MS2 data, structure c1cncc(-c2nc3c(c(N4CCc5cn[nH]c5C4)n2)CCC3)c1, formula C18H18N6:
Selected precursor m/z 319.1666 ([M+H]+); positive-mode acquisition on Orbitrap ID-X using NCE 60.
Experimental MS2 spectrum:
80.0492 26
94.0649 18
95.0601 9
105.0445 6
107.0602 15
109.0758 14
121.0758 63
169.0760 7
196.0869 35
198.1024 5
211.0979 8
213.1136 20
225.1136 100
